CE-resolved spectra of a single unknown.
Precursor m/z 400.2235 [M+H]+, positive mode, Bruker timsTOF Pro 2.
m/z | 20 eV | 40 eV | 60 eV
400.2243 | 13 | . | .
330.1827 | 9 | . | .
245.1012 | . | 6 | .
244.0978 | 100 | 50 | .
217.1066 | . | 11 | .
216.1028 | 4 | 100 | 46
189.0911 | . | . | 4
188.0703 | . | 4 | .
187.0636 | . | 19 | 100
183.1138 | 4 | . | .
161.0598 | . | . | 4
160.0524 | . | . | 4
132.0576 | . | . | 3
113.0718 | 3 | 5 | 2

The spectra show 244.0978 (C14H14NO3+) as the strongest signal at low energy, with 187.0636 (C11H9NO2+) taking its place at high energy.
FORMULA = C22H29N3O4
SMILES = CCOc1cc2c(c3[nH]c(C(=O)N4CCN(C(=O)C(C)C)CC4)cc13)OC(C)C2
